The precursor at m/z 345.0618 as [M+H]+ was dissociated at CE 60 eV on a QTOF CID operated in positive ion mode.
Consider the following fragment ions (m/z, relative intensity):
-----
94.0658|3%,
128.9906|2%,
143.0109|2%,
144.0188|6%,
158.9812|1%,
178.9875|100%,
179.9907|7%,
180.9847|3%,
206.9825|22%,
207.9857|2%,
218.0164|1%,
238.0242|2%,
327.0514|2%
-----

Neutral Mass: 344.0539
Precursor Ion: C15H13ClF3N2O2+
Fragments: 206.9825 C8H3ClF3O+; 178.9875 C7H3ClF3+
Formula: C15H12ClF3N2O2
Rdbe: 9
Groups: amide; benzene ring; pyridine; trifluoromethyl; aryl chloride
Smiles: Cc1ccn(C)c(=O)c1NC(=O)c1ccc(Cl)cc1C(F)(F)F
